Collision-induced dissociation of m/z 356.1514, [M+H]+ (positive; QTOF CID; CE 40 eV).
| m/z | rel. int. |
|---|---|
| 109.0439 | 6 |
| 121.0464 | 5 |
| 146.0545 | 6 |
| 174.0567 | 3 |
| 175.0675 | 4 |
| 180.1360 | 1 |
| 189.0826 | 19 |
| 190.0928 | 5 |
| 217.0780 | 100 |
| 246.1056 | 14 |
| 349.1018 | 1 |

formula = C18H18FN5O2
smiles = Cc1cc(C)n(-c2ccc(C(=O)NCc3nnc(C4CC4)o3)cc2F)n1
